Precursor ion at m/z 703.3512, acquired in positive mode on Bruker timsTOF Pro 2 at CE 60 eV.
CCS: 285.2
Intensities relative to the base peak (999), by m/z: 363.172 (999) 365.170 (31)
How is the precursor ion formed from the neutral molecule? [2M+Na]+
Exact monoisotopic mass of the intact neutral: 340.1812
Candidate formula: C18H21FN6
